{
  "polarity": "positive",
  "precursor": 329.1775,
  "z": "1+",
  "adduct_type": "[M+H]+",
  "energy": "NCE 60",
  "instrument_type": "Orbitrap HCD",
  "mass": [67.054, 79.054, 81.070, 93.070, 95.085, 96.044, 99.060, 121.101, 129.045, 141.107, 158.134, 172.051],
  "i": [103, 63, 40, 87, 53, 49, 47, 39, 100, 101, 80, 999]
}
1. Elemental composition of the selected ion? C18H22FN4O+
2. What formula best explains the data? C18H21FN4O
3. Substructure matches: urea, benzene ring, piperidine, pyrrolidine
4. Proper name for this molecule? N-(cinnolin-3-yl)-3-(2-fluoroethyl)-8-azabicyclo[3.2.1]octane-8-carboxamide
5. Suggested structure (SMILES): O=C(Nc1cc2ccccc2nn1)N1C2CCC1CC(CCF)C2
